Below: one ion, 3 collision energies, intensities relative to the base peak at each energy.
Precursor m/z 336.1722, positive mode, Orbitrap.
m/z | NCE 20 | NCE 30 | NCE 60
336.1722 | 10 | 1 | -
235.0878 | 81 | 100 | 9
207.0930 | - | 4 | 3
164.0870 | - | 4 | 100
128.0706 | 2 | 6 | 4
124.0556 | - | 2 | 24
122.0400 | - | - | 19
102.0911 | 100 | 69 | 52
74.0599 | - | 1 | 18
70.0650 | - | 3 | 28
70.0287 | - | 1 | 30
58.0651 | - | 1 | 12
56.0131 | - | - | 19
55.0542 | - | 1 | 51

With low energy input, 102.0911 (C5H12NO+) is the prominent product ion; with high energy input, 164.0870 (C10H11FN+) is.
Adduct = [M+H]+
Fragments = 235.0878 C12H12FN2O2+, 164.0870 C10H11FN+, 124.0556 C7H7FN+, 122.0400 C7H5FN+, 102.0911 C5H12NO+, 74.0599 C3H8NO+, 70.0650 C4H8N+, 70.0287 C3H4NO+
Formula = C17H22FN3O3
Smiles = O=C(NC1CCCN(c2ccccc2F)C1=O)N1CCCOCC1
